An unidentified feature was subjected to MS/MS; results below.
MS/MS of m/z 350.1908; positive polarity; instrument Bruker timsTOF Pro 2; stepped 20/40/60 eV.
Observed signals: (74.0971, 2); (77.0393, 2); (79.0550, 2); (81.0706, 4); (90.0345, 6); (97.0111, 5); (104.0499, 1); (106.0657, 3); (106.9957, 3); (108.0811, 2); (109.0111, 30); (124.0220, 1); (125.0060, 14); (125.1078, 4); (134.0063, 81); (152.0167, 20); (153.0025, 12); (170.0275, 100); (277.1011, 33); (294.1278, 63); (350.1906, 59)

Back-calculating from [M+H]+, 350.1908 - 1.0073 yields a neutral mass of 349.1835 Da.
Only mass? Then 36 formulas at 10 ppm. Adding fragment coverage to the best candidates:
C15H28FN3O3S 0.0 ppm, 47%
C16H21F2N7 +2.5 ppm, 57%
C18H27N3O2S +3.2 ppm, 97%
C13H28ClN7S +5.7 ppm, 68%
C11H24FN9OS +7.6 ppm, 50%
Best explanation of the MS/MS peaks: C18H27N3O2S (+3.2 ppm, RDBE 7).
Fragment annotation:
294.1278 C14H20N3O2S+, loss of butene (C4H8)
277.1011 C14H17N2O2S+, loss of C4H11N
170.0275 C7H8NO2S+, loss of C11H20N2
152.0167 C7H6NOS+, loss of C11H22N2O
134.0063 C7H4NS+, loss of C11H24N2O2
125.0060 C6H5OS+, loss of C12H23N3O
109.0111 C6H5S+, loss of C12H23N3O2
Putative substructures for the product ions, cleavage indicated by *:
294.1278 *NS(=O)(=O)c1ccccc1CNC1CCCC(C#N)C1
277.1011 *S(=O)(=O)c1ccccc1CNC1CCCC(C#N)C1
With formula C18H27N3O2S, the structure that explains the spectrum is CC(C)(C)NS(=O)(=O)c1ccccc1CNC1CCCC(C#N)C1.
